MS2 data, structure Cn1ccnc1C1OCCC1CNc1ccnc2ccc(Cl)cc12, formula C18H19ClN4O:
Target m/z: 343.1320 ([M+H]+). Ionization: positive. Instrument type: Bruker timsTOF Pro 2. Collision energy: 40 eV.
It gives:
122.085 : 5% C7H10N2+, 123.092 : 9% C7H11N2+, 135.092 : 11% C8H11N2+, 153.103 : 46% C8H13N2O+, 155.061 : 5% C10H7N2+, 156.069 : 12% C10H8N2+, 165.103 : 17% C9H13N2O+, 191.038 : 100% C10H8ClN2+, 343.131 : 2% C18H20ClN4O+
